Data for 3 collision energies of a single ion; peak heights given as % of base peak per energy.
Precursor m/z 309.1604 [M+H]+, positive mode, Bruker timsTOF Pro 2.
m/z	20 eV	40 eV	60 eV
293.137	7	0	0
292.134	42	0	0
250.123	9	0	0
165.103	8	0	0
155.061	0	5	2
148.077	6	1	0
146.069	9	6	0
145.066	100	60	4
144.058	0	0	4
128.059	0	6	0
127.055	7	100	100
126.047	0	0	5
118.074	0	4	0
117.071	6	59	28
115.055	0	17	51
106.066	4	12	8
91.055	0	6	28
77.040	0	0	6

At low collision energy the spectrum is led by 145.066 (C10H9O+); at high energy, 127.055 (C10H7+) takes over.
1. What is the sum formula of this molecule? C19H20N2O2
2. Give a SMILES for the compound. NC(=O)CCN(C(=O)C1CC1c1ccccc1)c1ccccc1
3. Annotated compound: 3-[N-phenyl-1-(2-phenylcyclopropyl)formamido]propanamide
